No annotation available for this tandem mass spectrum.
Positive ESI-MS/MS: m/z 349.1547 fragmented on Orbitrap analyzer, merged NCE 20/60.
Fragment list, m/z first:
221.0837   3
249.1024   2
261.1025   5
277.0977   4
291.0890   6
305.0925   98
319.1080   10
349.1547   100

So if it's [M+H]+, the molecule itself is 349.1547 - 1.0073 = 348.1474 Da.
Accurate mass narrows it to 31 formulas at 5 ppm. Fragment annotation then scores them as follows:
C21H20N2O3 +0.1 ppm, 100%
C12H22FN6O3P -0.2 ppm, 98%
C13H21F5N2O3 +0.5 ppm, 100%
C13H22ClFN6O2 -0.7 ppm, 98%
C11H18F2N8O3 +1.2 ppm, 98%
Candidate C21H20N2O3 preferred (+0.1 ppm, RDBE 13); candidates such as C13H21F5N2O3 achieve the same coverage only with more heteroatom kinds.
Identify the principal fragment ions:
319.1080 C19H15N2O3+, loss of C2H6
305.0925 C18H13N2O3+, loss of C3H8
277.0977 C17H13N2O2+, loss of C4H8O
261.1025 C17H13N2O+, loss of C4H8O2
This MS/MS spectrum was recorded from CCN(CC)c1ccc2cc(-c3nc4cc(C)ccc4o3)c(=O)oc2c1, which has the formula C21H20N2O3.
